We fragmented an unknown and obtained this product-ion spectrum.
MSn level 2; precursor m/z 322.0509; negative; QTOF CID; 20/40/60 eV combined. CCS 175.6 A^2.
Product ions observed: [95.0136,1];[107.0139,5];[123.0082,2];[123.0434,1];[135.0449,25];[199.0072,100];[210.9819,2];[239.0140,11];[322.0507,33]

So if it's [M-H]-, the molecule itself is 322.0509 + 1.0073 = 323.0582 Da.
Tolerance 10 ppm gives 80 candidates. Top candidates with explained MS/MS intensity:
C12H11FN5O3P -0.5 ppm, 100%
C13H13N3O5S +1.8 ppm, 100%
C16H10ClN5O +2.4 ppm, 100%
C15H10N5O2P +3.0 ppm, 100%
Same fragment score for C13H13N3O5S and C16H10ClN5O; reported formula C13H13N3O5S (error +1.8 ppm, RDBE 9).
What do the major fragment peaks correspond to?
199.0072 C8H7O4S-, loss of C5H5N3O
135.0449 C8H7O2-, loss of C5H5N3O3S
107.0139 C6H3O2-, loss of C7H9N3O3S
Possible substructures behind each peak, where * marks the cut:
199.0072 *S(=O)(=O)c1ccc2c(c1)OCCO2
135.0449 *c1ccc2c(c1)OCCO2
Answer: C13H13N3O5S, O=S(=O)(Nc1noc(C2CC2)n1)c1ccc2c(c1)OCCO2
